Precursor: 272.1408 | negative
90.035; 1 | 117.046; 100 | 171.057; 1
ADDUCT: [M-H]-
CANDIDATE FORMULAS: C8H19N9S (-1.2 ppm), C15H19N3O2 (+1.3 ppm), C10H22F3N3S (-2.1 ppm), C14H24ClNO2 (-5.4 ppm), C8H16FN9O (+6.9 ppm); 12 CHNOPSFCl formulas within 10 ppm
FORMULA: C15H19N3O2
FRAGMENTS: 117.046 C7H5N2-
SMILES: N#Cc1ccc(NC(=O)CCN2CCCC2CO)cc1
INSTRUMENT: Bruker timsTOF Pro 2
COLLISION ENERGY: 40 eV
CCS: 166.6
